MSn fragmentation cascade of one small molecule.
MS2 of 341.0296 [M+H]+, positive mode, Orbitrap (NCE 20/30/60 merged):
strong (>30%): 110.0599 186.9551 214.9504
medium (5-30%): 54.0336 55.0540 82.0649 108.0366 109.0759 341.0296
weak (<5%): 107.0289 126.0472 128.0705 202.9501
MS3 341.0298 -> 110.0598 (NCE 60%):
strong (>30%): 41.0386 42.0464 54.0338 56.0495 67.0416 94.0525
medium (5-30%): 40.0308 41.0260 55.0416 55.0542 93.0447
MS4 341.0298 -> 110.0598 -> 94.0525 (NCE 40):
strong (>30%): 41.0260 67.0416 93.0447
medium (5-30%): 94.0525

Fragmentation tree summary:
C14H15BrFN2O2+ -(C8H7BrFNO)-> C6H8NO+
Formula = C14H14BrFN2O2
Smiles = CCc1nc(CNC(=O)c2cc(F)cc(Br)c2C)co1
